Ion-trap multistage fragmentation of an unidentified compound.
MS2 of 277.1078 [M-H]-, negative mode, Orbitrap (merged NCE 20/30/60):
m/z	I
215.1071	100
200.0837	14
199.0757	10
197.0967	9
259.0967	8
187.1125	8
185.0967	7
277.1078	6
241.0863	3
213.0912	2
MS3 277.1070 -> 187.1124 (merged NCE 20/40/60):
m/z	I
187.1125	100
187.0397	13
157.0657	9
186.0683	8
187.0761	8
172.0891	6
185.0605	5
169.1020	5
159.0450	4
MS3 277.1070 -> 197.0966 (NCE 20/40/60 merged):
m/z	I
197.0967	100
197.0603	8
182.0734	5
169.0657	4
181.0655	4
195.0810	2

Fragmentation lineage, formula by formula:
C15H17O5- -(C2H2O4)-> C13H15O-
C15H17O5- -(CH4O4)-> C14H13O-
FORMULA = C15H18O5
CLASS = Gamma butyrolactones
NP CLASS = Terpenoids; Sesquiterpenoids
SMILES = CC1=C2C(=O)C=C(CO)C2C2OC(=O)C(C)C2C(O)C1
NAME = 11beta,13-Dihydrolactucin
MAIN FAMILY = Asteraceae
